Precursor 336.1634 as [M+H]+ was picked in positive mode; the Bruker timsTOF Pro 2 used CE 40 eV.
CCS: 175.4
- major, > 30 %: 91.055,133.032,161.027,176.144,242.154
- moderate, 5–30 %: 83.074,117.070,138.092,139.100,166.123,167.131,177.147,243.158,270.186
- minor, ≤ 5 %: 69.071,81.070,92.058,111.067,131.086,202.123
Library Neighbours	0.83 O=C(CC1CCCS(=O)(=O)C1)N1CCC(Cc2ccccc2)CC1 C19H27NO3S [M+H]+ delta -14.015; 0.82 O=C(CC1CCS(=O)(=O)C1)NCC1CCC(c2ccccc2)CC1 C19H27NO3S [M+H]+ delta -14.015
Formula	C18H25NO3S
Fragments	242.154 C16H20NO+; 176.144 C12H18N+; 161.027 C6H9O3S+; 133.032 C5H9O2S+; 91.055 C7H7+
Diagnostic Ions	91.055 = benzyl/tropylium
Smiles	C1C(CC(=O)N2CCCC2CCc2ccccc2)CCS1(=O)=O
